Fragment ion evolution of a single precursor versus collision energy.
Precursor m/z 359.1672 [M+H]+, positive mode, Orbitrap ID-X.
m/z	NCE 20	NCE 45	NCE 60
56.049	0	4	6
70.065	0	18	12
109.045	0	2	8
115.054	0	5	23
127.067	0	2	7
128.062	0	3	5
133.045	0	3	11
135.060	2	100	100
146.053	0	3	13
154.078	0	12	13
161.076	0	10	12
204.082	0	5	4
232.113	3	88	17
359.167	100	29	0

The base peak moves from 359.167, C19H21F2N4O+, at the lowest energy to 135.060, C9H8F+, at the highest.
Best-fit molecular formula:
C19H20F2N4O
Proposed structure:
Cc1ncnc(N2CCN(C(=O)C3(c4ccc(F)cc4)CC3)CC2)c1F
